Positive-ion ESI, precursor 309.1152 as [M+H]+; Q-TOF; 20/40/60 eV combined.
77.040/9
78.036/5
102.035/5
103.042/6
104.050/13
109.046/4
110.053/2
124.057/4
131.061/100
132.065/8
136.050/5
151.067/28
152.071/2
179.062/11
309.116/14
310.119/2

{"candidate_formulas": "C19H17ClN2 (-0.3 ppm), C17H13FN4O (+1.9 ppm), C13H19ClF2N2O2 (-7.8 ppm), C11H18ClFN4O3 (+9.0 ppm); 48 CHNOPSFCl formulas within 10 ppm", "formula": "C17H13FN4O", "groups": "aniline nitrogen; nitrile; benzene ring; aryl fluoride", "smiles": "Cc1ccc(-c2noc(CNc3ccc(C#N)cc3)n2)cc1F"}
